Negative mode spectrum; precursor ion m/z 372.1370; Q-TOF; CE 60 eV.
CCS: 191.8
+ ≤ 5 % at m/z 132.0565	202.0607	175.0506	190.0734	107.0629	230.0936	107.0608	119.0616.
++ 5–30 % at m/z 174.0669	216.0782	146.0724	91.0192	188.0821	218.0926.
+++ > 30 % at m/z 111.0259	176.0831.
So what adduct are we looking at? [M-H]-. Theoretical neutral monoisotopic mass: 373.1438. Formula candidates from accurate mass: C19H20FN3O4 (+1.3 ppm), C22H19F4N (-2.9 ppm), C16H27ClF3NOS (-3.0 ppm), C11H19N9O6 (-4.2 ppm), C10H25FN7O3PS (-5.0 ppm); 89 CHNOPSFCl formulas within 10 ppm. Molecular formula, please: C19H20FN3O4. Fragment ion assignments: 218.0926 C11H12N3O2-; 216.0782 C11H10N3O2-; 188.0821 C10H10N3O-; 176.0831 C9H10N3O-; 174.0669 C9H8N3O-; 146.0724 C8H8N3-; 111.0259 C6H4FO-; 91.0192 C6H3O-. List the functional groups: amide, benzene ring, aryl fluoride. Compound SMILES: CC(=O)Nc1cc(NC(C)=O)cc(C(=O)NCCOc2ccccc2F)c1.
